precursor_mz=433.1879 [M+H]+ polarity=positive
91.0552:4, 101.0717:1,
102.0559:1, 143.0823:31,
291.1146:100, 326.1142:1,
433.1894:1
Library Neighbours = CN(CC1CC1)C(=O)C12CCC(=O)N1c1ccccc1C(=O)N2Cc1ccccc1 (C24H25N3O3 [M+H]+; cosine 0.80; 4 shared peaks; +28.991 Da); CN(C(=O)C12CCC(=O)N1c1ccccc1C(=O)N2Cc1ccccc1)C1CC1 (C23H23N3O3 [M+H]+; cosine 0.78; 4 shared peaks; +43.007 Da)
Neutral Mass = 432.1798
Formula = C24H24N4O4
Fragments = 291.1146 C18H15N2O2+, 143.0823 C6H11N2O2+, 91.0552 C7H7+
Smiles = CC(=O)N1CC(NC(=O)C23CCC(=O)N2c2ccccc2C(=O)N3Cc2ccccc2)C1
Instrument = Bruker timsTOF Pro 2
Collision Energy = 20 eV
Ccs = 196.9
